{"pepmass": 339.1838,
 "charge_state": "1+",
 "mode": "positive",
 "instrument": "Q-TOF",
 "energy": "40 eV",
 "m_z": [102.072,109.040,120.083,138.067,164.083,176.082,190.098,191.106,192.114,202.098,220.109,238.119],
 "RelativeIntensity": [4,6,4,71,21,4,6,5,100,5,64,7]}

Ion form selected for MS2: [M+H]+. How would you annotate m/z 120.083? C5H11FNO+. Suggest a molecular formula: C16H23FN4O3. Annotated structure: COc1ccnc(N2CCC(C(=O)N3CC(F)CC3CO)CC2)n1.
